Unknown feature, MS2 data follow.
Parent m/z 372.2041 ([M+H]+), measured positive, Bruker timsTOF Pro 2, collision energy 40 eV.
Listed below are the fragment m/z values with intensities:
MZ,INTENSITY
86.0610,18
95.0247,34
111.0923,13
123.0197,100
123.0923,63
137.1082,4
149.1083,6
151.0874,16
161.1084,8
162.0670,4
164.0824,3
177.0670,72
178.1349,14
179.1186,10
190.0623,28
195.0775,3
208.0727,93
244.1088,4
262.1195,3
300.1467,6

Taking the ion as [M+H]+, the neutral mass is 372.2041 - 1.0073 = 371.1968 Da.
Note: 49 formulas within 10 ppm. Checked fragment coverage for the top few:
C16H26FN5O4 -0.2 ppm, 88%
C17H30N3O4P -1.5 ppm, 88%
C19H25N5O3 +2.9 ppm, 94%
C16H29N5O3S -6.2 ppm, 88%
Taking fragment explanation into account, C19H25N5O3 ranks highest (+2.9 ppm; RDBE 10).
With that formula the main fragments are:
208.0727 C9H10N3O3+, loss of C10H16N2
177.0670 C9H9N2O2+, loss of C10H17N3O
123.0923 C7H11N2+, loss of C12H15N3O3
123.0197 C5H3N2O2+, loss of C14H23N3O
95.0247 C4H3N2O+, loss of C15H23N3O2
The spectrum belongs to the C19H25N5O3 compound c1(OCC2CC2)cnc(C(=O)NC2CCOC2c2c(C)nn(C)c2C)cn1.
